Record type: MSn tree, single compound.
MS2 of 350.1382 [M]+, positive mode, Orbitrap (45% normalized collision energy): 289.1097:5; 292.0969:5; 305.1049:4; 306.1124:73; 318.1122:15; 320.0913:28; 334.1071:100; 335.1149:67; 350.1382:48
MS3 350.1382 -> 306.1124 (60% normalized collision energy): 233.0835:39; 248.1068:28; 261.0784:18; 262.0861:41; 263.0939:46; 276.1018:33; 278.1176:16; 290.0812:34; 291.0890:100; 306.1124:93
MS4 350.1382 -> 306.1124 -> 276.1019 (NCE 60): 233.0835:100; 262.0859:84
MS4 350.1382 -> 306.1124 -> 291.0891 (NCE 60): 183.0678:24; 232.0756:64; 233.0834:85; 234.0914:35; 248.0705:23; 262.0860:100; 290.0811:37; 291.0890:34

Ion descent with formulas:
C21H20NO4+ -(C2H4O)-> C19H16NO3+ -(CH2O)-> C18H14NO2+
C21H20NO4+ -(C2H4O)-> C19H16NO3+ -(CH3)-> C18H13NO3+
FORMULA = C21H20NO4+
CLASS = Alkaloids and derivatives > Protoberberine alkaloids and derivatives
NAME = 13-Methylberberine
SMILES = c1(C)c2[n+](cc3c(OC)c(OC)ccc13)CCc1cc3c(cc1-2)OCO3
REPORTED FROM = Corydalis solida
